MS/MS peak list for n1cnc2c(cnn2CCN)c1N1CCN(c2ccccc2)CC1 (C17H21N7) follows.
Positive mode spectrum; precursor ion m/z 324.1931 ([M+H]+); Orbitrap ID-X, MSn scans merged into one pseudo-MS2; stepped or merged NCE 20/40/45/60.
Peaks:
104.049 (3, C7H6N+), 120.081 (4, C8H10N+), 121.051 (7, C5H5N4+), 135.066 (13, C6H7N4+), 147.066 (3, C7H7N4+), 161.082 (2), 161.107 (3, C10H13N2+), 162.077 (26, C7H8N5+), 188.093 (13, C9H10N5+), 205.120 (5, C9H13N6+), 214.134 (2), 281.151 (58, C15H17N6+), 307.166 (21, C17H19N6+), 324.193 (100, C17H22N7+)
